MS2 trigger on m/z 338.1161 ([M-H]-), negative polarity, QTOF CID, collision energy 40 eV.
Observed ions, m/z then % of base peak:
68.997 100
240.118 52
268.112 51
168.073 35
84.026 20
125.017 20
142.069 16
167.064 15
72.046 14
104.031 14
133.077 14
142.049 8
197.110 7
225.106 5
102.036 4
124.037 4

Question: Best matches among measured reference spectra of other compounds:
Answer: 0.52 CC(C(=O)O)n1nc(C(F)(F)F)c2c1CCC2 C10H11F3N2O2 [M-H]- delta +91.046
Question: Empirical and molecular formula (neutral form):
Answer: C13H20F3N3O2S
Question: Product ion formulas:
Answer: 268.112 C12H18N3O2S-; 240.118 C11H18N3OS-; 168.073 C8H12N2S-; 142.069 C7H12NS-; 68.997 CF3-
Question: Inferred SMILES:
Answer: Cc1nc(CC(C)C)c(NC(=O)N(C)CC(O)C(F)(F)F)s1
Question: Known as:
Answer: 3-methyl-1-[2-methyl-4-(2-methylpropyl)-1,3-thiazol-5-yl]-3-(3,3,3-trifluoro-2-hydroxypropyl)urea
